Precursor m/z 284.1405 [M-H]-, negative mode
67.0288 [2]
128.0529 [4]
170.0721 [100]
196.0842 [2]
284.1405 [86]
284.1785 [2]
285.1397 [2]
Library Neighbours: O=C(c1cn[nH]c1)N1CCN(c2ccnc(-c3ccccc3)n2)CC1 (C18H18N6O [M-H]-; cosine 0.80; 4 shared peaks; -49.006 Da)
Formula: C16H19N3O2
Smiles: c1ccc(-c2nccc(NC3CCC(O)C(O)C3)n2)cc1
Instrument: Bruker timsTOF Pro 2
Collision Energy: stepped 20/40/60 eV
Ccs: 183.1
